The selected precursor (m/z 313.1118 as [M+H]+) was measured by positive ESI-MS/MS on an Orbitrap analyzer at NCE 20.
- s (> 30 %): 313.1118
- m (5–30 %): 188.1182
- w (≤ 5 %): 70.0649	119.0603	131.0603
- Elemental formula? C16H16N4OS
- Structure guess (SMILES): O=C(Nc1cccs1)N(Cc1cnc2ccccn12)C1CC1
